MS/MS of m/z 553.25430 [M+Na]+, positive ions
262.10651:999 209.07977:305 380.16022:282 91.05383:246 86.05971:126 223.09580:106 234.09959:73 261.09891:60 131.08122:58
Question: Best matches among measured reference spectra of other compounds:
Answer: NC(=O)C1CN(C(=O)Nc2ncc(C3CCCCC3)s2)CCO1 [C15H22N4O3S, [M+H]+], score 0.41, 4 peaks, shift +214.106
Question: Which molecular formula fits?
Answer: C30H30N10
Question: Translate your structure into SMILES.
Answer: c1ccc(Cn2cc(CN(Cc3cn(Cc4ccccc4)nn3)Cc3cn(Cc4ccccc4)nn3)nn2)cc1
Question: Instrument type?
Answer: Orbitrap ID-X
Question: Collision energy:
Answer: NCE 60
